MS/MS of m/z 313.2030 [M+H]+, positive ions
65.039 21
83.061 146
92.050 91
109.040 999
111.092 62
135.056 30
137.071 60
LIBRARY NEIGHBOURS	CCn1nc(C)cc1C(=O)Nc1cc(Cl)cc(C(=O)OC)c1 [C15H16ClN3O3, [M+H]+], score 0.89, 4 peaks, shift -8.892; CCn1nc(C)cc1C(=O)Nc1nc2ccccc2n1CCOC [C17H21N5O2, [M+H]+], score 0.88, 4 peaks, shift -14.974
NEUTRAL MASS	312.1950
CANDIDATE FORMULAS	C15H25FN4O2 (-1.4 ppm), C18H24N4O (+2.3 ppm), C12H26F2N4O3 (-5.0 ppm), C11H21FN10 (+7.2 ppm); 20 CHNOPSFCl formulas within 10 ppm
FORMULA	C18H24N4O
FRAGMENTS	137.071 C7H9N2O+; 135.056 C7H7N2O+; 111.092 C6H11N2+; 109.040 C5H5N2O+; 92.050 C6H6N+; 83.061 C4H7N2+
SMILES	CCn1nc(C)cc1C(=O)Nc1cccc(NC2CCCC2)c1
INSTRUMENT	Bruker timsTOF Pro 2
COLLISION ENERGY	60 eV
CCS	189.1
